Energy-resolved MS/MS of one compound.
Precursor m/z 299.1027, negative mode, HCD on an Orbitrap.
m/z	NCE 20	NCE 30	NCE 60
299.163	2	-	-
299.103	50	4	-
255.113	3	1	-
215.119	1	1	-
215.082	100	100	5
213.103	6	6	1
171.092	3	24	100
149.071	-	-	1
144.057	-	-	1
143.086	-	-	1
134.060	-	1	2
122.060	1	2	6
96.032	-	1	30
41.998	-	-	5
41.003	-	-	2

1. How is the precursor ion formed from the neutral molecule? [M-H]-
2. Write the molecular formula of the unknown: C16H16N2O4
3. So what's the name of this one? N'-[(1E)-1-(4-hydroxy-6-methyl-2-oxo-2H-pyran-3-yl)ethylidene]-3-methylbenzohydrazide
4. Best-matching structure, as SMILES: CC(=NNC(=O)c1cccc(C)c1)c1c(O)cc(C)oc1=O
